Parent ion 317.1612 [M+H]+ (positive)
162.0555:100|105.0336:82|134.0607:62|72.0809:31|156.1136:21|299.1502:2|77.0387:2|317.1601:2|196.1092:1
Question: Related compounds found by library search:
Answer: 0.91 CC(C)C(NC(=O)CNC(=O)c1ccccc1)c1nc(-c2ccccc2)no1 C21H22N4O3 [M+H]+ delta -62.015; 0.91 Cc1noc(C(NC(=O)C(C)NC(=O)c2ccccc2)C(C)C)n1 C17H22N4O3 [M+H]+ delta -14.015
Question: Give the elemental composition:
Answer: C16H20N4O3
Question: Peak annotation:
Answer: 162.0555 C9H8NO2+; 156.1136 C7H14N3O+; 134.0607 C8H8NO+; 105.0336 C7H5O+; 72.0809 C4H10N+
Question: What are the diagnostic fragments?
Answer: 105.0336 = benzoyl, 77.0387 = phenyl
Question: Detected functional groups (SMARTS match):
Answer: amide; benzene ring
Question: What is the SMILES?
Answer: Cc1noc(C(NC(=O)CNC(=O)c2ccccc2)C(C)C)n1
Question: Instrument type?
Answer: Bruker timsTOF Pro 2
Question: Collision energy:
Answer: 20 eV
Question: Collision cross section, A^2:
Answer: 172.1
